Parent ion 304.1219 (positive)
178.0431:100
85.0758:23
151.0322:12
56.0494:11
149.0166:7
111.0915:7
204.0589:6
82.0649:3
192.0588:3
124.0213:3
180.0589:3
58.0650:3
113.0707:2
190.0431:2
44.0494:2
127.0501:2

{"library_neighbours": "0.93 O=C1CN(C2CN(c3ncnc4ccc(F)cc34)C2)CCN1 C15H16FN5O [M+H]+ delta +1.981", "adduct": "[M+H]+", "formula": "C14H17N5OS", "instrument": "Orbitrap ID-X", "collision_energy": "60% (normalized)"}
